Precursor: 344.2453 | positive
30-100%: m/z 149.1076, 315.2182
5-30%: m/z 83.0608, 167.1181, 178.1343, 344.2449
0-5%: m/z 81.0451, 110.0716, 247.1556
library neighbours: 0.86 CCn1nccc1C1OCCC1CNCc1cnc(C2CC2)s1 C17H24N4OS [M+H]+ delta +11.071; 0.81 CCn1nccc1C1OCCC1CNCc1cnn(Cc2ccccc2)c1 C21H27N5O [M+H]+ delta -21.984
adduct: [M+H]+
formula: C19H29N5O
smiles: Cn1nccc1C1OCCCC1CNCc1ccnn1C1CCCC1
name: [(1-cyclopentyl-1H-pyrazol-5-yl)methyl]({[(2R,3S)-2-(1-methyl-1H-pyrazol-5-yl)oxan-3-yl]methyl})amine
instrument: Bruker timsTOF Pro 2
collision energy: 20 eV
ccs: 184.4
